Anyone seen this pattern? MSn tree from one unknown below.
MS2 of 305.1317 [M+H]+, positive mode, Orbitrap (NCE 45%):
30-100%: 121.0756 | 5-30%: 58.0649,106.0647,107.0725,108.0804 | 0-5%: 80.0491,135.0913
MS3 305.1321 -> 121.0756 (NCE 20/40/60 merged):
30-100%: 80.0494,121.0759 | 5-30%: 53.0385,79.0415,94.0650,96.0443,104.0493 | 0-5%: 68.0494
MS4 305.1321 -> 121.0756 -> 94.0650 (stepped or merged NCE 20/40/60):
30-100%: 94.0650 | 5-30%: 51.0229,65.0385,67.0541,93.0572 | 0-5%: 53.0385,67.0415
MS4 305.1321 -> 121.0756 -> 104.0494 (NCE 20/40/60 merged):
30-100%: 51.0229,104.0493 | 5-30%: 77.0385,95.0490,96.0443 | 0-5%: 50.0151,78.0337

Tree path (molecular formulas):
C16H21N2O2S+ -(C9H12O2S)-> C7H9N2+ -(CHN)-> C6H8N+
C16H21N2O2S+ -(C9H12O2S)-> C7H9N2+ -(H3N)-> C7H6N+
- Formula: C16H20N2O2S
- SMILES: Cc1ccc(C)c(S(=O)(=O)N(C)C(C)c2cccnc2)c1
